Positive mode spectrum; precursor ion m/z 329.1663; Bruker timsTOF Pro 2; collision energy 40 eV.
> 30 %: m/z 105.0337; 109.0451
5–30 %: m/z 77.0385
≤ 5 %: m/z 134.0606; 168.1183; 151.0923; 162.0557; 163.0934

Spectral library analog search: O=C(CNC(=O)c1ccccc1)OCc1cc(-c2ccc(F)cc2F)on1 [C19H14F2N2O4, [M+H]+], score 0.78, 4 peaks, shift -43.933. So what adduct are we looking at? [M+H]+. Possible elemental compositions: C19H21FN2O2 (+1.0 ppm), C22H20N2O (+4.4 ppm), C15H30Cl2O3 (+5.6 ppm), C9H25ClN8OS (+9.0 ppm); 40 CHNOPSFCl formulas within 10 ppm. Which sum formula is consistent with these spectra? C19H21FN2O2. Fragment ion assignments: 109.0451 C7H6F+; 105.0337 C7H5O+; 77.0385 C6H5+. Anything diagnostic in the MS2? 109.0451 = fluorobenzyl; 105.0337 = benzoyl; 77.0385 = phenyl. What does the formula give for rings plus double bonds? 10. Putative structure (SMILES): CC(CCc1cccc(F)c1)NC(=O)CNC(=O)c1ccccc1.
